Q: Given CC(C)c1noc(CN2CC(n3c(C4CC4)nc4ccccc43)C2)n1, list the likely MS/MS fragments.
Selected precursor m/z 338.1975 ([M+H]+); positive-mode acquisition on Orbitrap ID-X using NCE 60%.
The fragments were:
Weak (0-5%): 81.0444 [C4H5N2+]	68.0492 [C4H6N+] | Medium (5-30%): 185.1073 [C12H13N2+]	111.0549 [C5H7N2O+]	110.0710 [C5H8N3+]	42.0337 [C2H4N+] | Strong (30-100%): 56.0493 [C3H6N+]	55.0289 [C2H3N2+]
